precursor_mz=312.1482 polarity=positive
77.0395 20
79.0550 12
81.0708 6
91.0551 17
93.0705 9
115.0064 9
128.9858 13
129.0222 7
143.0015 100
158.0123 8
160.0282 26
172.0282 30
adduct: [M+H]+
candidate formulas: C15H22ClN3O2 (+2.8 ppm), C8H16F3N9O (-6.6 ppm), C8H19ClFN9O (+7.8 ppm); 28 CHNOPSFCl formulas within 10 ppm
formula: C15H22ClN3O2
fragments: 172.0282 C6H7ClN3O+; 160.0282 C5H7ClN3O+; 143.0015 C5H4ClN2O+; 128.9858 C4H2ClN2O+; 115.0064 C4H4ClN2+; 91.0551 C7H7+; 79.0550 C6H7+; 77.0395 C6H5+
smiles: COc1ncc(Cl)c(N2CCCC2C2CCCCC2O)n1
instrument: Bruker timsTOF Pro 2
collision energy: 60 eV
ccs: 168.3
